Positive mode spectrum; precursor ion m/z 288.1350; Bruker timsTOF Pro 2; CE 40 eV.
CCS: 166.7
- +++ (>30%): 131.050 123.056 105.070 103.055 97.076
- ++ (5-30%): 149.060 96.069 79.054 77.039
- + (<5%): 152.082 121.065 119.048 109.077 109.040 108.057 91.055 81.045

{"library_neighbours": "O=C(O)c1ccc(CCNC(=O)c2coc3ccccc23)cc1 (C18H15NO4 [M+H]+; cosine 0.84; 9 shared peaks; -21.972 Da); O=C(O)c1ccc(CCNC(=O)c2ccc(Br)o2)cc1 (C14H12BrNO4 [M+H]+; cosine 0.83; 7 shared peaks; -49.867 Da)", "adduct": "[M+H]+", "neutral_mass": "287.1270", "candidate_formulas": "C12H18FN3O4 (-1.4 ppm), C15H17N3O3 (+2.5 ppm), C7H22ClN7OS (-6.2 ppm); 27 CHNOPSFCl formulas within 10 ppm", "formula": "C15H17N3O3", "precursor_ion": "C15H18N3O3+", "smiles": "Cc1cc(C(=O)NCCc2ccc(C(=O)O)cc2)n(C)n1"}
